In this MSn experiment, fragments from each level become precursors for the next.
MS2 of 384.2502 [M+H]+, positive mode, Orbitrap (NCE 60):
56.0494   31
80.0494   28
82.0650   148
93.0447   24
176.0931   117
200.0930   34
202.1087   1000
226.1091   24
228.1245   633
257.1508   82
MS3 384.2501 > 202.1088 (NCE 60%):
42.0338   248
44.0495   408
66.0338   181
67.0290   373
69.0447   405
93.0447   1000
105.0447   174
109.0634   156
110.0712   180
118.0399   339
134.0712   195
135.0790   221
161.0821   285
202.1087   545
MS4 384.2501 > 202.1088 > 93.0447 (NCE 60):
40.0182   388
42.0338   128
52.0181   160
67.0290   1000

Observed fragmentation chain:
C20H30N7O+ -(C10H18N2O)-> C10H12N5+ -(C5H7N3)-> C5H5N2+
formula: C20H29N7O
name: 2-{4-[2-methyl-6-(1H-pyrazol-1-yl)pyrimidin-4-yl]piperazin-1-yl}-1-(4-methylpiperidin-1-yl)ethan-1-one
smiles: Cc1nc(N2CCN(CC(=O)N3CCC(C)CC3)CC2)cc(-n2cccn2)n1
